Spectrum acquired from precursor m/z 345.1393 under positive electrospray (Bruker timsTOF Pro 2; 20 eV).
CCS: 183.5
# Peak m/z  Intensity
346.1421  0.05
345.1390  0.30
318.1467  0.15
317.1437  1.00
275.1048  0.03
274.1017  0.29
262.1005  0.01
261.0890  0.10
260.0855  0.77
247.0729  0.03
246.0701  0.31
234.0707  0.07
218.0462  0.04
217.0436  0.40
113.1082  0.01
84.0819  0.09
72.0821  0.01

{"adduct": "[M+H]+", "formula": "C17H20N4O2S", "fragments": "317.1437 C16H21N4OS+; 260.0855 C13H14N3OS+; 217.0436 C11H9N2OS+", "rdbe": "10", "groups": "amide; lactam; tertiary amine; benzene ring; thiazole", "smiles": "CC1C(=O)NCCCN1Cc1csc(-c2ccc(C(N)=O)cc2)n1"}
